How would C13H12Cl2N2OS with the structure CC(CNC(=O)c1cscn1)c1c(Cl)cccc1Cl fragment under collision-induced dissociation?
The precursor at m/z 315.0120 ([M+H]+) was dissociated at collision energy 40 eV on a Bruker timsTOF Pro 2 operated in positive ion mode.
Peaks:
83.9906: 4
111.9856: 60
122.9999: 3
158.9766: 100
